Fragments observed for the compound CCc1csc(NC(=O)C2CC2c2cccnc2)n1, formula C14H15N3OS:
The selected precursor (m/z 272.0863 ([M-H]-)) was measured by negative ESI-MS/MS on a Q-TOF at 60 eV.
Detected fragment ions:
116.051 100 C8H6N-
118.067 37 C8H8N-
97.995 14 C3H2N2S-
144.047 7 C9H6NO-
186.068 3
92.050 3 C6H6N-
144.056 3
111.004 3 C4H3N2S-
84.004 2
Collision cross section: 170.8
